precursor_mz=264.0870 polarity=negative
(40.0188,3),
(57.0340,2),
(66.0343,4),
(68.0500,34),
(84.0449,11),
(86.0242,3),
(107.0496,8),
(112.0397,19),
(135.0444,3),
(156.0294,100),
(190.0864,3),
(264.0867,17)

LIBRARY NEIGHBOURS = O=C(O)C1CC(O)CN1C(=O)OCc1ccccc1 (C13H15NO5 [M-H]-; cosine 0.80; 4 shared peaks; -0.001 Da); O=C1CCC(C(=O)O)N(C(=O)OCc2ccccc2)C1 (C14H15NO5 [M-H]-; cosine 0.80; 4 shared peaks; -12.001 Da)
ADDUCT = [M-H]-
NEUTRAL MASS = 265.0950
FORMULA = C13H15NO5
FRAGMENTS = 156.0294 C6H6NO4-, 112.0397 C5H6NO2-, 107.0496 C7H7O-, 84.0449 C4H6NO-, 68.0500 C4H6N-
SMILES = O=C(O)C1COCCN1C(=O)OCc1ccccc1
INSTRUMENT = Orbitrap ID-X
COLLISION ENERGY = merged NCE 15/20/60
